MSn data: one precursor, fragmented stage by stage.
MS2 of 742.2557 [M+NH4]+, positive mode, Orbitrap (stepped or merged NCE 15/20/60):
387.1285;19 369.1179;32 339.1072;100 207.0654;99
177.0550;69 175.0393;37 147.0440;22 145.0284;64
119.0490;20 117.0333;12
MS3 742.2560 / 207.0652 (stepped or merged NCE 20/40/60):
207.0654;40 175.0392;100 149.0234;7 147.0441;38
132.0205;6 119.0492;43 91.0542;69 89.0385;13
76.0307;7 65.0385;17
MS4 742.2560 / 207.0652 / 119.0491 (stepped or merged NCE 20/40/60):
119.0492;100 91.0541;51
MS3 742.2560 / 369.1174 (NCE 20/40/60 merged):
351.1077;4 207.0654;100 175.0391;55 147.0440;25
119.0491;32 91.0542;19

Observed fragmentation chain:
C33H44NO18+, minus C22H33NO14 gives C11H11O4+, minus C3H4O3 gives C8H7O+
C33H44NO18+, minus C16H23NO9 gives C17H21O9+
FORMULA	C33H40O18
NP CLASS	Shikimates and Phenylpropanoids > Phenylpropanoids (C6-C3)
NAME	1-Sinapoyl-2-feruloylgentiobiose
SMILES	COc1cc(C=CC(=O)OC2OC(COC3OC(CO)C(O)C(O)C3O)C(O)C(O)C2OC(=O)C=Cc2ccc(O)c(OC)c2)cc(OC)c1O
MAIN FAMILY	Brassicaceae
